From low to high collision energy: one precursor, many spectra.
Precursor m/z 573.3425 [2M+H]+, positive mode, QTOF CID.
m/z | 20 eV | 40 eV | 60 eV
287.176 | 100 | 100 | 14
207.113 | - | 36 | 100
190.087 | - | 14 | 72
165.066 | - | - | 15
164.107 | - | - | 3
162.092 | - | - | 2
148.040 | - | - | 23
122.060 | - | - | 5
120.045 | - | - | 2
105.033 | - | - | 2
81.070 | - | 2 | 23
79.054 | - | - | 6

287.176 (C17H23N2O2+) rules the low-energy spectrum, and 207.113 (C11H15N2O2+) rules the high-energy one.
Fragments: 287.176 C17H23N2O2+; 207.113 C11H15N2O2+; 190.087 C11H12NO2+; 165.066 C8H9N2O2+; 148.040 C8H6NO2+; 81.070 C6H9+
Formula: C17H22N2O2
Smiles: CCCNC(=O)c1cccc(C(=O)NC2CC=CCC2)c1
